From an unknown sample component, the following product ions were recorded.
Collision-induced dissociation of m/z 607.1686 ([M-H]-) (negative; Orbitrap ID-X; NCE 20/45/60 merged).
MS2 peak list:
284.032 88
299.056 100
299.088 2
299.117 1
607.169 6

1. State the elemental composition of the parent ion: C28H31O15-
2. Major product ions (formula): 299.056 C16H11O6-; 284.032 C15H8O6-
3. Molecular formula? C28H32O15
4. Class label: Phenylpropanoids and polyketides > Flavonoids
5. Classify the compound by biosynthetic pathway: Shikimates and Phenylpropanoids > Flavonoids > Flavones
6. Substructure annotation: phenol; alcohol; methoxy; glycoside; benzene ring
7. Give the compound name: Neodiosmin
8. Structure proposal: CC1OC(OC2C(Oc3cc(O)c4c(=O)cc(-c5ccc(OC)c(O)c5)oc4c3)OC(CO)C(O)C2O)C(O)C(O)C1O
